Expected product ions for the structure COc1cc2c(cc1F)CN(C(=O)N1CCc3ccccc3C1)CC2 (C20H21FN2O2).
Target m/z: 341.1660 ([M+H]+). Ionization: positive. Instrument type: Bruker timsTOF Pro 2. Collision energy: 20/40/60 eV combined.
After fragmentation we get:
115.0549 21
117.0704 13 C9H9+
142.0659 71
160.0766 100
190.0671 7 C11H9FNO+
193.0544 16 C10H8FNO2+
208.0779 60 C11H11FNO2+
341.1674 20 C20H22FN2O2+
CCS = 181.9
